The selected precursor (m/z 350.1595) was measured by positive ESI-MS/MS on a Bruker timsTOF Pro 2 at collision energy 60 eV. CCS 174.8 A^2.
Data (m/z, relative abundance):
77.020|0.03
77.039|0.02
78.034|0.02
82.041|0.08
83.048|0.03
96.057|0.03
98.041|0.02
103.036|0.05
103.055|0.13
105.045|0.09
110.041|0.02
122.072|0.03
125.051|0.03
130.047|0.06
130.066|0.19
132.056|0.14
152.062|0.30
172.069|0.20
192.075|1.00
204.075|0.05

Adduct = [M+H]+
Precursor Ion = C17H19F3N5+
Formula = C17H18F3N5
Smiles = CC(NCc1nnc2n1CC(C(F)(F)F)CC2)c1ccc(C#N)cc1
Name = 4-[1-({[6-(trifluoromethyl)-5H,6H,7H,8H-[1,2,4]triazolo[4,3-a]pyridin-3-yl]methyl}amino)ethyl]benzonitrile
